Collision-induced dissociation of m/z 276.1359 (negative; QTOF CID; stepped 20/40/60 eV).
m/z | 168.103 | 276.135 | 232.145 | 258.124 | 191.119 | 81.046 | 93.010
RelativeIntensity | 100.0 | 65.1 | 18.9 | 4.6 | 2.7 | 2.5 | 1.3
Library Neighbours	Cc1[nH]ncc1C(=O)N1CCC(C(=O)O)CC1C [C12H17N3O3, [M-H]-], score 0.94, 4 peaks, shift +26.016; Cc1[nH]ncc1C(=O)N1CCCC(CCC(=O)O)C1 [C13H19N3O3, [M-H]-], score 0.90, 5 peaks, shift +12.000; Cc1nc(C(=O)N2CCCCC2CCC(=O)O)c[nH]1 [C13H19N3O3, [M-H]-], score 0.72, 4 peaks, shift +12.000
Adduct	[M-H]-
Formula	C14H19N3O3
Groups	carboxylic acid, amide, pyrrolidine, pyrazole
Name	1-(5-methyl-1H-pyrazole-4-carbonyl)-octahydro-1H-indole-2-carboxylic acid
Smiles	Cc1[nH]ncc1C(=O)N1C(C(=O)O)CC2CCCCC21
